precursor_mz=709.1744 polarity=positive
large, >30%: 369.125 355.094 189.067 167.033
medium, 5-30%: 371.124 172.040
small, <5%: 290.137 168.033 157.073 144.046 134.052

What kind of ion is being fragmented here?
[2M+H]+
Which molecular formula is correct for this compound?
C19H15FN2O2S
In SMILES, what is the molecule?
O=C(NC1CCSc2ccc(F)cc21)c1cc2ccccc2c(=O)[nH]1
Substance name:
N-(6-fluoro-3,4-dihydro-2H-1-benzothiopyran-4-yl)-1-oxo-1,2-dihydroisoquinoline-3-carboxamide
MS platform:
Bruker timsTOF Pro 2
Which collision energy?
stepped 20/40/60 eV
Collision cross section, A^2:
269.4
